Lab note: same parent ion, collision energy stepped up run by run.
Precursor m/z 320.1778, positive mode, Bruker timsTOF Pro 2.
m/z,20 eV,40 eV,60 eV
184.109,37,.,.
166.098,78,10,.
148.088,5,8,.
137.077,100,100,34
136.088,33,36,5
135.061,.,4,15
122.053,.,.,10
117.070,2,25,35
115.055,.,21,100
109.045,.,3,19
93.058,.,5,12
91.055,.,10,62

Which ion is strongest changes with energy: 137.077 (C9H10F+) at the low end, 115.055 (C9H7+) at the high end.
{"adduct": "[M+H]+", "formula": "C17H22FN3O2", "smiles": "Cc1cc(F)ccc1C(C)n1cc(CC2(O)CCOCC2)nn1"}
